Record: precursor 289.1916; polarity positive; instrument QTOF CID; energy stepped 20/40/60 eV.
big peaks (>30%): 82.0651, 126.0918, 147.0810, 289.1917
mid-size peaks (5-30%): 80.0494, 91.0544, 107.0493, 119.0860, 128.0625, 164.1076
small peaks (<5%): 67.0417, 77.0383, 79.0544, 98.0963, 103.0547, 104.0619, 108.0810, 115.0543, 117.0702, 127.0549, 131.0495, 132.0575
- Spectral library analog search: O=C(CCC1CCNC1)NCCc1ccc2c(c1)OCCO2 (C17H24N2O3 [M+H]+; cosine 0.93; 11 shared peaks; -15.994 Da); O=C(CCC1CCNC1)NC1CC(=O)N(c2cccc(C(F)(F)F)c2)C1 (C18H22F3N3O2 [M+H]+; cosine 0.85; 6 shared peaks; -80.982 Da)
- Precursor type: [M+H]+
- What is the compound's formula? C17H24N2O2
- What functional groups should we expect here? amide, secondary amine, benzene ring, pyrrolidine
- Structure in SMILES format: O=C(CCC1CCNC1)NCCc1ccc2c(c1)CCO2
